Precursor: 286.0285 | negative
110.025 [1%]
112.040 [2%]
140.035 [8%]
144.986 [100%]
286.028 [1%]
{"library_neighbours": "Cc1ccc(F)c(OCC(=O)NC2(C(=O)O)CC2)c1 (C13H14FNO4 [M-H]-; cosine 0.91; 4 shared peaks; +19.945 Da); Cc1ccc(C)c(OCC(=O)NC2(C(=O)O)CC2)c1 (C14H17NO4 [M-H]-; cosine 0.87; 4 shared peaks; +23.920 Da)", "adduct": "[M-H]-", "candidate_formulas": "C12H11ClFNO4 (-1.0 ppm), C8H4F3N7O2 (-7.2 ppm), C10H19Cl2NS2 (+7.6 ppm), C9H10F4NO3P (+8.1 ppm); 47 CHNOPSFCl formulas within 10 ppm", "formula": "C12H11ClFNO4", "fragments": "144.986 C6H3ClFO-, 140.035 C6H6NO3-", "smiles": "O=C(COc1ccc(F)cc1Cl)NC1(C(=O)O)CC1", "name": "1-[2-(2-chloro-4-fluorophenoxy)acetamido]cyclopropane-1-carboxylic acid", "instrument": "Bruker timsTOF Pro 2", "collision_energy": "20 eV", "ccs": "248.1"}
